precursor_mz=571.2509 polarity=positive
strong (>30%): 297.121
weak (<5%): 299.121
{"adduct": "[2M+Na]+", "formula": "C15H18N2O3", "fragments": "297.121 C15H18N2NaO3+", "rdbe": "8", "instrument": "Bruker timsTOF Pro 2", "collision_energy": "60 eV", "ccs": "224.0"}
